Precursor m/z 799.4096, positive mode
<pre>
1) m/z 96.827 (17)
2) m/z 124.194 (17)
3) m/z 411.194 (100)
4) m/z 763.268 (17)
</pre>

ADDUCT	[2M+Na]+
FORMULA	C18H27F3N4O2
INSTRUMENT	Bruker timsTOF Pro 2
COLLISION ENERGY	60 eV
CCS	280.2
